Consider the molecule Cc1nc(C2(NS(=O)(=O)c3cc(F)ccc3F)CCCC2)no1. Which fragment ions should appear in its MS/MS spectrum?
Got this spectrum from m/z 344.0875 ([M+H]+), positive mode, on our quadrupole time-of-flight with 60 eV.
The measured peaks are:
63.022 [7] "C5H3+", 65.038 [7] "C5H5+", 65.040 [4], 67.055 [74] "C5H7+", 80.047 [7] "C5H6N+", 82.066 [32] "C5H8N+", 92.050 [30], 96.058 [5], 101.019 [4], 108.066 [3]
109.077 [100] "C6H9N2+", 113.020 [57] "C6H3F2+", 124.085 [3], 141.022 [3], 151.080 [4], 151.089 [8], 160.982 [3]
Collision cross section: 169.7
